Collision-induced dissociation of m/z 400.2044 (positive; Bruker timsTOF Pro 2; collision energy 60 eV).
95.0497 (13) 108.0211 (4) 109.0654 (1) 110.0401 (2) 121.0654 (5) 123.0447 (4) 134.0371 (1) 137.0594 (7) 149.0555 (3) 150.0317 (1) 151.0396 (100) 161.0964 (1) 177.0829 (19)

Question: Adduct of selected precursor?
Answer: [M+H]+
Question: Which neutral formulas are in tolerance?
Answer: C14H31ClFN7OS (-3.0 ppm), C22H26FN3O3 (+3.3 ppm), C17H35ClFN3S2 (+6.6 ppm), C18H35Cl2NO4 (+7.0 ppm), C17H35FNO4PS (-9.3 ppm); 78 CHNOPSFCl formulas within 10 ppm
Question: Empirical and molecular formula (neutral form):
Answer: C22H26FN3O3
Question: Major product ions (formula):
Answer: 177.0829 C10H10FN2+, 151.0396 C8H7O3+, 95.0497 C6H7O+
Question: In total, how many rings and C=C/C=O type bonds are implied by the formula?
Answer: 11
Question: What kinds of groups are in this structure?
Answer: amide, methoxy, benzene ring, imidazole, aryl fluoride
Question: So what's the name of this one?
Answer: N-[2-(5-fluoro-1-methyl-1H-1,3-benzodiazol-2-yl)ethyl]-4-methoxy-2-(2-methylpropoxy)benzamide
Question: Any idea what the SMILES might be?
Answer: C(Oc1cc(OC)ccc1C(=O)NCCc1nc2cc(F)ccc2n1C)C(C)C
